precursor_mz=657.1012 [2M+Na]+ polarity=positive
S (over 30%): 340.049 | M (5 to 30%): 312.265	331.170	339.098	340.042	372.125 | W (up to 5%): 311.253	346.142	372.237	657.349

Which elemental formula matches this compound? C12H15NO7S
Instrument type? Bruker timsTOF Pro 2
Which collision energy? 20 eV
CCS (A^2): 250.3
